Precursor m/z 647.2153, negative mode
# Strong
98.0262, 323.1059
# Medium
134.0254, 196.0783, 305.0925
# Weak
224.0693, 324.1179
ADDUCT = [2M-H]-
FORMULA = C18H16N2O4
SMILES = O=C(Nc1ccccc1O)c1ccc(CN2C(=O)CCC2=O)cc1
INSTRUMENT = Bruker timsTOF Pro 2
COLLISION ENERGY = 60 eV
CCS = 233.2
